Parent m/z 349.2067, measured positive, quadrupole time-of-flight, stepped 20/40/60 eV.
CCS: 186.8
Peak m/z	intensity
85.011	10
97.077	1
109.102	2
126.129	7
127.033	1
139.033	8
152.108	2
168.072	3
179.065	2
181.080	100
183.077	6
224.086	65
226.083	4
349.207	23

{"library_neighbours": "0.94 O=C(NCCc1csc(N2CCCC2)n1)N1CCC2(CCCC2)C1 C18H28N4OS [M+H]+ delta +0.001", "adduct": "[M+H]+", "formula": "C18H28N4OS", "smiles": "C1CCCN1c1nc(CCNC(=O)N2CCC3CCCCC32)cs1", "name": "N-{2-[2-(pyrrolidin-1-yl)-1,3-thiazol-4-yl]ethyl}-octahydro-1H-indole-1-carboxamide"}
